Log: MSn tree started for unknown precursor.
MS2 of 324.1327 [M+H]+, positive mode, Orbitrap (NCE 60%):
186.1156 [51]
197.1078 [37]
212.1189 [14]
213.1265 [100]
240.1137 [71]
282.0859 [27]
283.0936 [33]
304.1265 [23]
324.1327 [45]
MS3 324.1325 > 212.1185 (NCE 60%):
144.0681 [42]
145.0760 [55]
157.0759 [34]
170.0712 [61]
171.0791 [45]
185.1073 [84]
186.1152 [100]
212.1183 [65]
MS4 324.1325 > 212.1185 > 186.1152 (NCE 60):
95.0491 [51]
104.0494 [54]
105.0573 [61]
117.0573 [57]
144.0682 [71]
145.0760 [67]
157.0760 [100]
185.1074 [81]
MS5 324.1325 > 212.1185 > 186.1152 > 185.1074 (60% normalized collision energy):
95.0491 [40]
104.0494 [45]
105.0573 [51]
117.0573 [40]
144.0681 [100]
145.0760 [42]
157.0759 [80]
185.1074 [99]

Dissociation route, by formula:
C16H17F3N3O+ -(C3H3F3O)-> C13H14N3+ -(CN)-> C12H14N2+ -(H)-> C12H13N2+
What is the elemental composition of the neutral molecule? C16H16F3N3O
Annotation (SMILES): O=C(CC(F)(F)F)Nc1cccc(-c2cn3c(n2)CCCC3)c1
